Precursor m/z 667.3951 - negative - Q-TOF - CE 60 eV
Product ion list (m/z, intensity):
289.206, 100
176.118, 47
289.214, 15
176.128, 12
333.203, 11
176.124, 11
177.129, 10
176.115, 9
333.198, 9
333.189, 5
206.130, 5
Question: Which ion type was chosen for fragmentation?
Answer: [2M-H]-
Question: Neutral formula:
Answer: C17H26N4O3
Question: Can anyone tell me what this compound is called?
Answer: (2R)-4-methyl-2-{[2-(4-methylpiperazin-1-yl)pyridin-4-yl]formamido}pentanoic acid
Question: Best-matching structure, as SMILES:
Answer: CC(C)CC(NC(=O)c1ccnc(N2CCN(C)CC2)c1)C(=O)O
